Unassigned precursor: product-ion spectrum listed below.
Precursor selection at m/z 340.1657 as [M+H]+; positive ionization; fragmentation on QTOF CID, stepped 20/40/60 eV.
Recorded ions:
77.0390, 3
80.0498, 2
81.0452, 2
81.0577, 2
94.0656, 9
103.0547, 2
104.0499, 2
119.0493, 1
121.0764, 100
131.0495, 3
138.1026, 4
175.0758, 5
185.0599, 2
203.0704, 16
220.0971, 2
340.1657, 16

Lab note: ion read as [M+H]+, so M = 340.1657 - 1.0073 = 339.1584 Da.
Mass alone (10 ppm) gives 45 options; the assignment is C19H21N3O3, error +0.4 ppm, RDBE 11.
Top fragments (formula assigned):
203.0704 C12H11O3+, loss of C7H11N3
175.0758 C11H11O2+, loss of C8H11N3O
138.1026 C7H12N3+, loss of C12H10O3
131.0495 C9H7O+, loss of C10H15N3O2
121.0764 C7H9N2+, loss of C12H13NO3
94.0656 C6H8N+, loss of C13H14N2O3
77.0390 C6H5+, loss of C13H17N3O3; phenyl
The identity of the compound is O=C(NC1CCc2cn[nH]c2C1)C1CC1c1ccc2c(c1)OCCO2, formula C19H21N3O3.
